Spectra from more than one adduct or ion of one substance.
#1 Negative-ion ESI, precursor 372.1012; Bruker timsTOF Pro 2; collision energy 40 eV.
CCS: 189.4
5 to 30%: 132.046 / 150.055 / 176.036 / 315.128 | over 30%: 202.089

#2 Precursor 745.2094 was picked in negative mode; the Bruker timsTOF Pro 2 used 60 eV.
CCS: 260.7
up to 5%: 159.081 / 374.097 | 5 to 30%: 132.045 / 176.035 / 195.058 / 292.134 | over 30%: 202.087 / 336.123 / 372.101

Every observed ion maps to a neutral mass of 373.1085 from 372.1012 as [M-H]-, 373.1083 from 745.2094 as [2M-H]-.
- Write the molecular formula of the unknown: C20H20ClNO4
- MS2 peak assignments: from the [2M-H]- precursor, 372.101 C20H19ClNO4-; 336.123 C20H18NO4-; 292.134 C19H18NO2-; 202.087 C12H12NO2-; 176.035 C9H6NO3-
- Please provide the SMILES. c1c(CNC(=O)C2(c3ccccc3Cl)CCOCC2)cccc1C(=O)O
